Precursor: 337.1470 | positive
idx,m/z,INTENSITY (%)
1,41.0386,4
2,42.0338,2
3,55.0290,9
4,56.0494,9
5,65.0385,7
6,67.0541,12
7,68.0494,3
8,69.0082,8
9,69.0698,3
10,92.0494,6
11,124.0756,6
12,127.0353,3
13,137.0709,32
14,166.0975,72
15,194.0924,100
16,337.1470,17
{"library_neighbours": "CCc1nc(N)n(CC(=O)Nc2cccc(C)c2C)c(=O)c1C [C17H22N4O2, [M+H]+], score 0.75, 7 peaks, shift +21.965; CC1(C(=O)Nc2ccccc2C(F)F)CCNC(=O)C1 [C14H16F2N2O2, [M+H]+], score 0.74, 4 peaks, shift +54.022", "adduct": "[M+H]+", "formula": "C16H18F2N4O2", "precursor_ion": "C16H19F2N4O2+", "instrument": "Orbitrap ID-X, MSn scans merged into one pseudo-MS2", "collision_energy": "stepped or merged NCE 20/30/40/60"}
